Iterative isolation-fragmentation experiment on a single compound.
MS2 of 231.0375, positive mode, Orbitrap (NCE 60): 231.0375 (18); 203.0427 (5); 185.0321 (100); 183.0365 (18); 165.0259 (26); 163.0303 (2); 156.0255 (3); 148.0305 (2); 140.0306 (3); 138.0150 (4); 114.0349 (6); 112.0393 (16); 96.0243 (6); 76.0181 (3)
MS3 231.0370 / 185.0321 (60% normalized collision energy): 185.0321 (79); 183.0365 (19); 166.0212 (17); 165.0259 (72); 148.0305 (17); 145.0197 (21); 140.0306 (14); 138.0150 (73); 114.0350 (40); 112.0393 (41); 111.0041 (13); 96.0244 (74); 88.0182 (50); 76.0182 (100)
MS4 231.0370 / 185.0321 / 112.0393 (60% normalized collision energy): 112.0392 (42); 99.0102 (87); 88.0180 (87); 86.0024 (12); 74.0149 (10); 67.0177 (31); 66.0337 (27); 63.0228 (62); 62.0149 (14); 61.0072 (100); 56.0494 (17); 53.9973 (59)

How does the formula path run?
C9H6F3N2O2+, minus CH2O2 gives C8H4F3N2+
1. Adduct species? [M+H]+
2. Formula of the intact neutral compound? C9H5F3N2O2
3. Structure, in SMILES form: O=C(O)c1cccn2cc(C(F)(F)F)nc12
